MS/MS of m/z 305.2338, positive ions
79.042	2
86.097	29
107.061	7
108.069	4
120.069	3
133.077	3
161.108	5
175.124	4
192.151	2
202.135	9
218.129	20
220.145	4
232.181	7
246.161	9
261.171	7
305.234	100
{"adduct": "[M+H]+", "formula": "C17H28N4O", "fragments": "261.171 C14H21N4O+, 246.161 C14H20N3O+, 218.129 C12H16N3O+, 202.135 C12H16N3+, 86.097 C5H12N+", "smiles": "CCC(C(=O)NCC1CCN(c2ccncc2)CC1)N(C)C", "instrument": "Bruker timsTOF Pro 2", "collision_energy": "20/40/60 eV combined", "ccs": "280.2"}
